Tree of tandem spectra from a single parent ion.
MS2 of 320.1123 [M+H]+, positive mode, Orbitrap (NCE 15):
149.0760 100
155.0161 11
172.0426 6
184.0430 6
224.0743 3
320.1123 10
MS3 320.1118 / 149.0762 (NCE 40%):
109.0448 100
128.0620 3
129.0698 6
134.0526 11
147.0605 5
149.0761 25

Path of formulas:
C17H19FNO2S+, minus C7H9NO2S gives C10H10F+
- Determine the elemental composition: C17H18FNO2S
- Best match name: Ro 67-7476
- Elucidated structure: Cc1ccc(S(=O)(=O)N2CCCC2c2ccc(F)cc2)cc1
